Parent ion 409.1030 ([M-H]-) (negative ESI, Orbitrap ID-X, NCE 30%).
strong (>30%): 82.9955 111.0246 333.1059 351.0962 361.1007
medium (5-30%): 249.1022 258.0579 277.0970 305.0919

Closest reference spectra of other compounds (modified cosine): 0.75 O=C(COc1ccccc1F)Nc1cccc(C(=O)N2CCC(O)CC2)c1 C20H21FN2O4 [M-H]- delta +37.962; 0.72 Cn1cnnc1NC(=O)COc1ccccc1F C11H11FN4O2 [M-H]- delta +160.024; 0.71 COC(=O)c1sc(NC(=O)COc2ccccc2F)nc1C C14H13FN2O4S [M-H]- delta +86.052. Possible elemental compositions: C22H19FN2O3S (+0.6 ppm), C11H28Cl2N6O2S2 (+2.6 ppm), C16H22Cl2F2N4O2 (+3.6 ppm), C15H16F2N8O2S (+4.3 ppm), C22H22N2O2S2 (-4.9 ppm); 111 CHNOPSFCl formulas within 5 ppm. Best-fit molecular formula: C22H19FN2O3S. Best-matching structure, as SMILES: O=C(COc1ccccc1F)Nc1ccc2c(c1)CN(C(=O)c1cccs1)CC2.
